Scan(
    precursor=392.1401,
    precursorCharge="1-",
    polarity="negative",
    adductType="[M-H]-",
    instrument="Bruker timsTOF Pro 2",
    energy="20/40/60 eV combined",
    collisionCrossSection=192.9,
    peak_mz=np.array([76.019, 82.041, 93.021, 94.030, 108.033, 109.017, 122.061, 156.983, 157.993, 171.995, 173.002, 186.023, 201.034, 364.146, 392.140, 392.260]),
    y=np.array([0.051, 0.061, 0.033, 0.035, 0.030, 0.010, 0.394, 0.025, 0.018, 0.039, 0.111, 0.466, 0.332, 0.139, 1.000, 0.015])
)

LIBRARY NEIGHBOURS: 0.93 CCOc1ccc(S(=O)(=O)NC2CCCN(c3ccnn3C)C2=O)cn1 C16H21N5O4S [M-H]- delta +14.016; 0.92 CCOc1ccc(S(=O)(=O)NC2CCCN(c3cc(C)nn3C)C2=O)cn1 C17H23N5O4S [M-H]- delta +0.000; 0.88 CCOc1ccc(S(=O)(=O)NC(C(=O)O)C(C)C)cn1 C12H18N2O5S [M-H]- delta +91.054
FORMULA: C17H23N5O4S
FRAGMENTS: 364.146 C16H22N5O3S-; 186.023 C7H8NO3S-; 173.002 C5H5N2O3S-; 122.061 C7H8NO-; 82.041 C3H4N3-
NEUTRAL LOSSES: CO (carbon monoxide) to 364.146
SMILES: CCOc1ccc(S(=O)(=O)NC2CCCN(c3ccnn3CC)C2=O)cn1
